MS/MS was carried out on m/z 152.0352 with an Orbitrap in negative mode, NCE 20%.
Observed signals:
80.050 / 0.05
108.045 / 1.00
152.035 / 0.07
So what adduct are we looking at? [M-H]-. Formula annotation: C7H7NO3. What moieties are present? carboxylic acid; pyridine. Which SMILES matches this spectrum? c1(C)cc(C(=O)O)cc(=O)[nH]1.
